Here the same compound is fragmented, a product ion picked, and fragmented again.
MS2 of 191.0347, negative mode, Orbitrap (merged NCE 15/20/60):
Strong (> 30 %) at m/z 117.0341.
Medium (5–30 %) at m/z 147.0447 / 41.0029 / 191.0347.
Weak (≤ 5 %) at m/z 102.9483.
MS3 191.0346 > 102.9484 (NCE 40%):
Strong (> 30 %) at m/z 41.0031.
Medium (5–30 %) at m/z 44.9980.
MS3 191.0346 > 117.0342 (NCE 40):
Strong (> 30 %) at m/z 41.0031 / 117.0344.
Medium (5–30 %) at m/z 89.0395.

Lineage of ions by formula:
C10H7O4- -(C2H2O3)-> C8H5O-
adduct: [M-H]-
formula: C10H8O4
smiles: O=C(O)c1oc2ccccc2c1CO
